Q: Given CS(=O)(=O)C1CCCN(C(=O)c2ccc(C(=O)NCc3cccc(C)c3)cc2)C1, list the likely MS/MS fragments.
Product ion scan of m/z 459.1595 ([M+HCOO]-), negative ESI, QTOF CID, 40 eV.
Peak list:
[63.9627:9] O2S-
[78.9856:100] CH3O2S-
[118.0663:5] C8H8N-
[133.0324:3] C5H9O2S-
[267.1158:3] C13H19N2O2S-
[333.1602:6] C21H21N2O2-
[413.1535:77] C22H25N2O4S-
Ion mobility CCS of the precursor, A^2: 210.6
